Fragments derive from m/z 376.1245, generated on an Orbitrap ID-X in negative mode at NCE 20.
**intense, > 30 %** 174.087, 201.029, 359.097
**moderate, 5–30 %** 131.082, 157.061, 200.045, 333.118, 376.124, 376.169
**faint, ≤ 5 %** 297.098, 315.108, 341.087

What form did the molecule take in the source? [M-H]-. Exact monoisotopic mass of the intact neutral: 377.1335. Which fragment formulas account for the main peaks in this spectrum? 359.097 C16H15N4O6-, 174.087 C6H12N3O3-, 131.082 C5H11N2O2-. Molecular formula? C16H19N5O6. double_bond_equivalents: 10. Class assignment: Organic acids and derivatives > Carboxylic acids and derivatives. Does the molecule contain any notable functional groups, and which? carboxylic acid, amide, urea, benzene ring, pyrimidine. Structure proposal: c1ccc2c(=O)n(CC(=O)NC(CCCNC(N)=O)C(=O)O)c(=O)[nH]c2c1.
